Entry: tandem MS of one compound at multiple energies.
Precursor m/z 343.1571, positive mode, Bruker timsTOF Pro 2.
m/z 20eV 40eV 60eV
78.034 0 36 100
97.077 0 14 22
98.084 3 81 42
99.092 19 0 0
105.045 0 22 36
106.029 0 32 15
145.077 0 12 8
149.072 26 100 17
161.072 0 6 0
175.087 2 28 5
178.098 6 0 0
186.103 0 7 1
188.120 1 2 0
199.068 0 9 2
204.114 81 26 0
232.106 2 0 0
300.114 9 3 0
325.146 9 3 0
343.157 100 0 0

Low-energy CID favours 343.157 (C18H20FN4O2+), whereas high-energy CID favours 78.034 (C5H4N+).
Q: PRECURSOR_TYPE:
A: [M+H]+
Q: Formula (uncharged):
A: C18H19FN4O2
Q: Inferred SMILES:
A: O=C(CN1CCN(C(=O)c2ccccn2)CC1)Nc1ccc(F)cc1
